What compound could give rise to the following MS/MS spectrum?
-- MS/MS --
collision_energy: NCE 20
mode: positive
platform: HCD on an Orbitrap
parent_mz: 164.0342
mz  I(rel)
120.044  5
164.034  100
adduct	[M+H]+
formula	C8H5NO3
smiles	O=C(O)c1cc2cnccc2o1
